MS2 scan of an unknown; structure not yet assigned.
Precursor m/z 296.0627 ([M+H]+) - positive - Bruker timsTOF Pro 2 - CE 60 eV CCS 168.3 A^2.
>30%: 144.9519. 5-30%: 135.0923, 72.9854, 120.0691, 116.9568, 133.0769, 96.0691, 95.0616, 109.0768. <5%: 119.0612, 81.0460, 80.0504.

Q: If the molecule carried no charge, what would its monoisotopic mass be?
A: 295.0546
Q: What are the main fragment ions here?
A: 144.9519 C5H2ClOS+, 135.0923 C8H11N2+, 120.0691 C7H8N2+
Q: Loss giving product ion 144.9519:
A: C8H13N3
Q: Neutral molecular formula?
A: C13H14ClN3OS
Q: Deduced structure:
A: Cc1cn2c(n1)CCC(NC(=O)c1ccc(Cl)s1)C2
Q: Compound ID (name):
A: 5-chloro-N-{2-methyl-5H,6H,7H,8H-imidazo[1,2-a]pyridin-6-yl}thiophene-2-carboxamide
